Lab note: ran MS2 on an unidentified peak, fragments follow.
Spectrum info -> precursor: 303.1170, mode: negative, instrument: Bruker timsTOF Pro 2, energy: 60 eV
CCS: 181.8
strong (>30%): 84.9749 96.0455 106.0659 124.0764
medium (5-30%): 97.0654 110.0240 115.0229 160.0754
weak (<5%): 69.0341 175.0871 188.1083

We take [M-H]-, so the intact neutral weighs 303.1170 + 1.0073 = 304.1243 Da.
Only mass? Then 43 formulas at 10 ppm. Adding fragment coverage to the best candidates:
C16H20N2O2S -0.9 ppm, 100%
C13H18F2N2O4 +2.7 ppm, 80%
C9H17FN8OS +4.2 ppm, 100%
C13H21FN2O3S -4.7 ppm, 100%
C11H15F3N6O -5.5 ppm, 80%
Fragment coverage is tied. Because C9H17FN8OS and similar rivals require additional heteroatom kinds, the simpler C16H20N2O2S is chosen (-0.9 ppm; RDBE 8).
Breaking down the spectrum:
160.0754 C10H10NO-, loss of C6H9NOS
124.0764 C7H10NO-, loss of C9H9NOS
115.0229 C5H7OS-, loss of C11H12N2O
106.0659 C7H8N-, loss of C9H11NO2S
97.0654 C6H9O-, loss of C10H10N2OS
96.0455 C5H6NO-, loss of C11H13NOS
84.9749 C3HOS-, loss of C13H18N2O
Match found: C16H20N2O2S / Cc1ccccc1NC(=O)C1CSCN1C(=O)C1CCC1
